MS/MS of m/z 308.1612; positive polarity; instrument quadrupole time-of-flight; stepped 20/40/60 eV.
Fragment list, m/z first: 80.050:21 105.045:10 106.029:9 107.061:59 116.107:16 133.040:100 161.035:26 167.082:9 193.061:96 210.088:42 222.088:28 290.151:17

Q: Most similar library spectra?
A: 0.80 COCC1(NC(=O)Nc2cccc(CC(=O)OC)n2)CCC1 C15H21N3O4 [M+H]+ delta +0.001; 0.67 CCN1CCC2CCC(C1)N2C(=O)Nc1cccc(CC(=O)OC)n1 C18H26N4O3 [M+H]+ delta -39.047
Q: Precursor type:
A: [M+H]+
Q: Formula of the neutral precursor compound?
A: C15H21N3O4
Q: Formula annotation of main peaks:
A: 193.061 C9H9N2O3+; 133.040 C7H5N2O+; 107.061 C6H7N2+
Q: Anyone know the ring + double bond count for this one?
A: 7
Q: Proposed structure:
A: COC(=O)Cc1cccc(NC(=O)NCCC2(O)CCC2)n1
